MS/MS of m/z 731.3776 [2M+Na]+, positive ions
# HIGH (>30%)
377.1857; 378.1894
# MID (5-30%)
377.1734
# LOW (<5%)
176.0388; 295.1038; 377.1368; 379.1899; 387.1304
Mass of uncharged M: 354.1943. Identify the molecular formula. C21H26N2O3. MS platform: Bruker timsTOF Pro 2. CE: 60 eV. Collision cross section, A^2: 276.2.
